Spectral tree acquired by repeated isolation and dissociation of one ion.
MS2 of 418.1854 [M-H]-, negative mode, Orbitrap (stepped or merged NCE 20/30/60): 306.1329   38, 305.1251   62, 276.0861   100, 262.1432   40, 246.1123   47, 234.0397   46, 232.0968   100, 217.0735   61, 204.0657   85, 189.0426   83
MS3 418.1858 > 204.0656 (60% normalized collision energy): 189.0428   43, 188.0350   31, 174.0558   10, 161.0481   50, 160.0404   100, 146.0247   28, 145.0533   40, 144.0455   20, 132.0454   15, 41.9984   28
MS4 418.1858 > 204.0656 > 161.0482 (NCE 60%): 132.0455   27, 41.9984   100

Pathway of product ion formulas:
C22H28NO7- -(C11H18O4)-> C11H10NO3- -(C2H3O)-> C9H7NO2-
1. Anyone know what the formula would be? C22H29NO7
2. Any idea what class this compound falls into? Carboxylic acids and derivatives / Amino acids, peptides, and analogues
3. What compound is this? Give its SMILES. CCC(C)C(C(=O)O)N1Cc2c(OCC=C(C)C)c(C)c(OC)c(C(=O)O)c2C1=O
